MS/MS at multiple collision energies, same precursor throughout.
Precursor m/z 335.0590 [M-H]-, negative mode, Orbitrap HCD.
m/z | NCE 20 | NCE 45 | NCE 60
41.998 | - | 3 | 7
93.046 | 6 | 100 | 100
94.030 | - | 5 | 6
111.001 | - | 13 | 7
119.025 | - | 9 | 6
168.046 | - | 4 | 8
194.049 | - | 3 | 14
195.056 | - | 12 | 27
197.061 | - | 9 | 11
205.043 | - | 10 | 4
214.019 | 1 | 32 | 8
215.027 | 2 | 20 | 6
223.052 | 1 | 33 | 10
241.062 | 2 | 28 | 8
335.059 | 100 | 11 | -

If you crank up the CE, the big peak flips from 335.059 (C19H12ClN2O2-) to 93.046 (C5H5N2-).
Note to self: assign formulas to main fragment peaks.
223.052 C13H7N2O2-, 215.027 C13H8ClO-, 214.019 C13H7ClO-, 195.056 C12H7N2O-, 111.001 C6H4Cl-, 93.046 C5H5N2-
Formula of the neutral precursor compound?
C19H13ClN2O2
Molecular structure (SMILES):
O=C(Nc1ccncc1)c1ccccc1C(=O)c1ccc(Cl)cc1
